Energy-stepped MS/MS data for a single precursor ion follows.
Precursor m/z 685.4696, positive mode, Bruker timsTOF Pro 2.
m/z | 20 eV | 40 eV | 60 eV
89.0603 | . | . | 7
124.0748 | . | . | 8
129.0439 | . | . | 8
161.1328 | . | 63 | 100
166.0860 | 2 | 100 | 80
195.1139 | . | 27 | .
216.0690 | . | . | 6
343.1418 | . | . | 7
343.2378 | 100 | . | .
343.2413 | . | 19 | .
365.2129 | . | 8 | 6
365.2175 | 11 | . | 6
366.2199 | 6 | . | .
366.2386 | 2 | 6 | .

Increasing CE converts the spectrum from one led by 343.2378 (C21H31N2O2+) to one led by 161.1328 (C12H17+).
Which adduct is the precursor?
[2M+H]+
Elemental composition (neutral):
C21H30N2O2
Structure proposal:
Cc1noc(C)c1C(C)CC(=O)NCc1c(C)c(C)c(C)c(C)c1C
Which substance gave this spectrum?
3-(3,5-dimethyl-1,2-oxazol-4-yl)-N-[(2,3,4,5,6-pentamethylphenyl)methyl]butanamide
